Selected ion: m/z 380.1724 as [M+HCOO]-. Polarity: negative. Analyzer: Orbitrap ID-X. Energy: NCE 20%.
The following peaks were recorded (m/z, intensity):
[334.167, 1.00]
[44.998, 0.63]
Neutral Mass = 335.1746
Precursor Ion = C20H22N5O3-
Fragments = 334.167 C19H20N5O-
Neutral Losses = CH2O2 (formic acid from the adduct) to 334.167
Formula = C19H21N5O
Rdbe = 12
Groups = amide; aniline nitrogen; benzene ring; pyridine; pyrazole
Smiles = CN(C)c1cccc(C(=O)NCc2cc(-c3cccnc3)nn2C)c1
